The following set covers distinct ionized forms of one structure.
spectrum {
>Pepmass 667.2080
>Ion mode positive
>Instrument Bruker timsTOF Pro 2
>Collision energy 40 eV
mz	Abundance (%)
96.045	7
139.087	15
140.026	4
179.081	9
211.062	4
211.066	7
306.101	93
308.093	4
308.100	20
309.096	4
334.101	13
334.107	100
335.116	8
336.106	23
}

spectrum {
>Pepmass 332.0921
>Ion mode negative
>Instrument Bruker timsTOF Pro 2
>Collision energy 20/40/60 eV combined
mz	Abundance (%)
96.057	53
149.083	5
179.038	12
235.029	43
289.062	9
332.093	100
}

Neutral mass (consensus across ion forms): 333.1004 from 667.2080 as [2M+H]+, 333.0994 from 332.0921 as [M-H]-
- So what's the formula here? C15H16ClN5O2
- Give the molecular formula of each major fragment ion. from the [2M+H]+ precursor, 334.107 C15H17ClN5O2+; 140.026 C7H7ClN+; 96.045 C5H6NO+
- Structure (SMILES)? Cn1nncc1CC(=O)NC1CCN(c2ccccc2Cl)C1=O
